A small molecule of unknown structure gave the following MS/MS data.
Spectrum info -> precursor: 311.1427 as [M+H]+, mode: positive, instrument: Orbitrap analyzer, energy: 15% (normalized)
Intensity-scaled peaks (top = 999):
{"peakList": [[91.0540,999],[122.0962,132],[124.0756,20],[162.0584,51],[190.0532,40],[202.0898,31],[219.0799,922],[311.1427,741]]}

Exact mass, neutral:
310.1351
Proposed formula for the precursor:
C15H23N2O3S+
For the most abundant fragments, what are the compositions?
219.0799 C8H15N2O3S+, 190.0532 C7H12NO3S+, 162.0584 C6H12NO2S+, 122.0962 C8H12N+, 91.0540 C7H7+
m/z 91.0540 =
C7H7+
Annotated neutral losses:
C7H8 (toluene) to 219.0799
Peaks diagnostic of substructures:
91.0540 = benzyl/tropylium
Composition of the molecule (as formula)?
C15H22N2O3S
Rings/DBs:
6
Functional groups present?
amide, sulfonamide, benzene ring, piperidine
Give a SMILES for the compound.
CN(Cc1ccccc1)C(=O)C1CCN(S(C)(=O)=O)CC1
Identity:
N-benzyl-N-methyl-1-(methylsulfonyl)-4-piperidinecarboxamide
